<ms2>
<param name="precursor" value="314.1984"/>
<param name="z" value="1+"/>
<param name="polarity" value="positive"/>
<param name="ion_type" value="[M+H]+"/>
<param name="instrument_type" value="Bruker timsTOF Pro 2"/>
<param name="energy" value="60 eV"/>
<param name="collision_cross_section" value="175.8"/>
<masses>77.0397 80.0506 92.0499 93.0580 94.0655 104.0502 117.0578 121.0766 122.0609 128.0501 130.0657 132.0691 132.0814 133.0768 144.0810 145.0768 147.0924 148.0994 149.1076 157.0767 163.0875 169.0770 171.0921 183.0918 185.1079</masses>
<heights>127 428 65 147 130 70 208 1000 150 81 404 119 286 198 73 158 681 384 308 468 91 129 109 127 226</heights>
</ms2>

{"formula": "C17H23N5O", "smiles": "CC(=O)Nc1cccc2c1CCCN2Cc1cn(C(C)C)nn1"}
